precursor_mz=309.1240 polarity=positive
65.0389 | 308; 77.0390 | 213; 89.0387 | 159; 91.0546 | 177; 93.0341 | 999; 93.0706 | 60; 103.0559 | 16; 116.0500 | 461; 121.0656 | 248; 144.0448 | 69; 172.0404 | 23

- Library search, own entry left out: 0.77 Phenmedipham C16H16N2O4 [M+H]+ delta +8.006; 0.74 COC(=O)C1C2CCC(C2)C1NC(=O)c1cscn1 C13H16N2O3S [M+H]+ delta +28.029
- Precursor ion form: [M+H-H2O]+
- What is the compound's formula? C18H18N2O4
- What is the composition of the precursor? C18H17N2O3+
- Do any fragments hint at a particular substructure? 77.0390 = phenyl
- Putative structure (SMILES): O=C(NC1C2CCC(C2)C1C(=O)O)c1coc(-c2ccccc2)n1
- Any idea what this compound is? 3-(2-phenyl-1,3-oxazole-4-amido)bicyclo[2.2.1]heptane-2-carboxylic acid
- Instrument: Bruker timsTOF Pro 2
- Which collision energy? 60 eV
- Collision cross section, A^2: 172.9
